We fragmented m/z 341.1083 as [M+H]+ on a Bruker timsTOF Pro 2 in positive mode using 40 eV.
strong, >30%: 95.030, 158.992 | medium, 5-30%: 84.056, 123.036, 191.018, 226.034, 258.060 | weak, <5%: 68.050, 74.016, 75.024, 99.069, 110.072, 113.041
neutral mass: 340.1005
formula: C14H17FN4O3S
smiles: COC1CC(c2nncn2C)N(S(=O)(=O)c2ccc(F)cc2)C1
name: 3-[(2S,4R)-1-(4-fluorobenzenesulfonyl)-4-methoxypyrrolidin-2-yl]-4-methyl-4H-1,2,4-triazole
